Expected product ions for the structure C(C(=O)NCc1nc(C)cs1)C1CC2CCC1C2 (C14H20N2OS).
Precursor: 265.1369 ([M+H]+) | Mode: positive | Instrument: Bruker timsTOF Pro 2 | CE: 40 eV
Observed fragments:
s over 30%: m/z 109.1018 [C8H13+]; 112.0221 [C5H6NS+]
m 5 to 30%: m/z 95.0864 [C7H11+]; 129.0489 [C5H9N2S+]
w up to 5%: m/z 67.0548 [C5H7+]; 72.0033; 81.0706 [C6H9+]
